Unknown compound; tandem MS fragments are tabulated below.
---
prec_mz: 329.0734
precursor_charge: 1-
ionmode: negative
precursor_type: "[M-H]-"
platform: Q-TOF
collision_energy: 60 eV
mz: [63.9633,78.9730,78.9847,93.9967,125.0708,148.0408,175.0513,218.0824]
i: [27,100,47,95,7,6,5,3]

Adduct [M-H]- -> M = 329.0734 + 1.0073 = 330.0807 Da
Mass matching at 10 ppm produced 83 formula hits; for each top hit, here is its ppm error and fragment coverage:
C14H19ClN2O3S +0.6 ppm, 100%
C13H19N2O4PS +1.1 ppm, 100%
C12H15FN4O4S +2.6 ppm, 100%
C8H20ClN6O2PS +3.7 ppm, 98%
C12H18N4O3S2 -4.1 ppm, 100%
Spectrum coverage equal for C14H19ClN2O3S and C12H18N4O3S2. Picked C14H19ClN2O3S, +0.6 ppm, RDBE 6.
MS2 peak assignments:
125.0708 C6H9N2O-, loss of C8H9ClO2S
93.9967 CH4NO2S-, loss of C13H14ClNO
78.9847 CH3O2S-, loss of C13H15ClN2O
78.9730 HNO2S-, loss of C14H17ClNO
63.9633 O2S-, loss of C14H18ClN2O
In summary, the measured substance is C1CN(S(C)(=O)=O)CC1CNC(=O)c1ccc(C)c(Cl)c1, of composition C14H19ClN2O3S.
